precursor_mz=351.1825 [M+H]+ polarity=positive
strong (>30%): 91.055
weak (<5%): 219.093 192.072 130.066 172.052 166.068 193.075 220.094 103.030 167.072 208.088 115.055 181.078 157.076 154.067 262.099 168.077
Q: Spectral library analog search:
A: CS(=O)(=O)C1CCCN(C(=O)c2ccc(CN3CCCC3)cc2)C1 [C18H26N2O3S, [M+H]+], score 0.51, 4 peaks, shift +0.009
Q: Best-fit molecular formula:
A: C20H22N4O2
Q: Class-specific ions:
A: 91.055 = benzyl/tropylium
Q: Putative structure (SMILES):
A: CCC(Cc1ccccc1)c1nc(-c2ccc(C(=O)N(C)C)nc2)no1
Q: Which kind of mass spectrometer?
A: Bruker timsTOF Pro 2
Q: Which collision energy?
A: 60 eV
Q: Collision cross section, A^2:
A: 192.3
